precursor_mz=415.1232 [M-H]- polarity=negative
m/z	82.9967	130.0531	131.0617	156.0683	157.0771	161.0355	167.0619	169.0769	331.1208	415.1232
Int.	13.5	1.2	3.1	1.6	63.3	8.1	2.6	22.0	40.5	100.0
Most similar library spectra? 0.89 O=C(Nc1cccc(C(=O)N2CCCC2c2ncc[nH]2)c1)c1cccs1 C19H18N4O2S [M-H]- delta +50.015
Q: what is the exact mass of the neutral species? 416.1307
Formula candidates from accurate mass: C15H27ClF5O3P (-0.4 ppm), C23H20N4O2S (-0.5 ppm), C23H26ClO3P (-0.8 ppm), C12H20ClF3N8O3 (+1.4 ppm), C16H20N10S2 (-2.2 ppm); 207 CHNOPSFCl formulas within 10 ppm
Molecular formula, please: C23H20N4O2S
Functional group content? amide, benzene ring, pyrrolidine, thiophene, imidazole
Predicted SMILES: O=C(Nc1cccc(C(=O)N2CCCC2c2nc3ccccc3[nH]2)c1)c1cccs1
Instrument: Bruker timsTOF Pro 2
Collision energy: 20/40/60 eV combined
Collision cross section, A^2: 199.4
